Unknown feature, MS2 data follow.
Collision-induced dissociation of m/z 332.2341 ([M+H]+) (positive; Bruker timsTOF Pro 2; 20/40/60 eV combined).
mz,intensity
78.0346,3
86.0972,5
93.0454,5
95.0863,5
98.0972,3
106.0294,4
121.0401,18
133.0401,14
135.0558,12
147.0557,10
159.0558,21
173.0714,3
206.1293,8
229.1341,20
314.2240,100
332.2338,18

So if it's [M+H]+, the molecule itself is 332.2341 - 1.0073 = 331.2268 Da.
10 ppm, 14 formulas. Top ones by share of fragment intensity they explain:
C19H29N3O2 +2.6 ppm, 94%
C9H27F2N9O2 +3.8 ppm, 53%
C12H26FN9O +7.2 ppm, 12%
C19H29N3O2 is favoured by the fragmentation data (+2.6 ppm; RDBE 7).
Identify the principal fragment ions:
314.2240 C19H28N3O+, loss of water (H2O)
229.1341 C14H17N2O+, loss of C5H13NO
159.0558 C9H7N2O+, loss of C10H23NO
133.0401 C7H5N2O+, loss of C12H25NO
121.0401 C6H5N2O+, loss of C13H25NO
The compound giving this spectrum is 1-({[3-(piperidine-1-carbonyl)pyridin-2-yl]amino}methyl)cycloheptan-1-ol, C19H29N3O2, SMILES O=C(c1cccnc1NCC1(O)CCCCCC1)N1CCCCC1.
